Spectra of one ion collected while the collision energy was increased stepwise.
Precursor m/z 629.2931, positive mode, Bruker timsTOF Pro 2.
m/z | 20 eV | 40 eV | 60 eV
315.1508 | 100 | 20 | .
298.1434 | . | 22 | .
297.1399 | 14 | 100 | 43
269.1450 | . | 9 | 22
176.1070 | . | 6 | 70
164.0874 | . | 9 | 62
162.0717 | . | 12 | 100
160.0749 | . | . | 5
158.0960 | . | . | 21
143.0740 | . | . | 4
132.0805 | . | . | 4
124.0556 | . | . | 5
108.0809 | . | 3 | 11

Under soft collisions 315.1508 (C18H20FN2O2+) leads; under hard collisions 162.0717 (C10H9FN+) leads.
Selected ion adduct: [2M+H]+
What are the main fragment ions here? 315.1508 C18H20FN2O2+; 297.1399 C18H18FN2O+; 269.1450 C17H18FN2+; 176.1070 C11H14NO+; 164.0874 C10H11FN+; 162.0717 C10H9FN+; 158.0960 C11H12N+; 108.0809 C7H10N+
Best-fit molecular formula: C18H19FN2O2
Connectivity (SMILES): c1cc(CO)cc(NC2CCCN(c3ccccc3F)C2=O)c1
